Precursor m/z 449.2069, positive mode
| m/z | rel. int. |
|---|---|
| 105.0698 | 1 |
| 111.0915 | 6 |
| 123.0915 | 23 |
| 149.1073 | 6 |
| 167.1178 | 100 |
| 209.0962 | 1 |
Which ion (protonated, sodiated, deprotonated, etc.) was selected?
[M+H]+
Q: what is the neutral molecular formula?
C26H28N2O5
Parent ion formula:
C26H29N2O5+
Write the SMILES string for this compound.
Cc1cc(C)cc(Oc2coc3cc(OCC(O)Cn4nc(C)c(C)c4C)ccc3c2=O)c1
Which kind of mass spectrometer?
Orbitrap ID-X
CE:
60% (normalized)
